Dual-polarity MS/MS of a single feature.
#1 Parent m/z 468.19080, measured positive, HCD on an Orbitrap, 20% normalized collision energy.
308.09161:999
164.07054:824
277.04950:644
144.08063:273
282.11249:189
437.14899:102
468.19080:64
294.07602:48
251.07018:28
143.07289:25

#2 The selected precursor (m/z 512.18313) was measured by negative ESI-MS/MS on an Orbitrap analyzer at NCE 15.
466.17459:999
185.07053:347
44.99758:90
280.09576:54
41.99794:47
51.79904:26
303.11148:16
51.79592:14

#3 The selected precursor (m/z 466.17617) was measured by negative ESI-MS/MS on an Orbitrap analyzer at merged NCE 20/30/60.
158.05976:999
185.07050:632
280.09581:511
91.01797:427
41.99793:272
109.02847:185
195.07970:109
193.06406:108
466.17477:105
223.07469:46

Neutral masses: 467.1835 from 468.19080 as [M+H]+, 467.1849 from 512.18313 as [M+HCOO]-, 467.1834 from 466.17617 as [M-H]-.
{"formula": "C28H25N3O4", "fragments": "from the [M+HCOO]- precursor, 44.99758 CHO2-, 41.99794 CNO-", "smiles": "CN1C(=O)c2ccccc2C(C(=O)NCCc2c[nH]c3ccccc23)C1c1ccc2c(c1)OCO2"}
